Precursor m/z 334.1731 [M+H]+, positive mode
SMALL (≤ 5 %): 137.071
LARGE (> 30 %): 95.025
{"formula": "C18H21F2N3O", "fragments": "137.071 C7H9N2O+, 95.025 C4H3N2O+", "smiles": "CC(C)n1ccc(C(=O)N2CCC(c3ccc(F)c(F)c3)CC2)n1", "instrument": "Bruker timsTOF Pro 2", "collision_energy": "60 eV", "ccs": "181.1"}
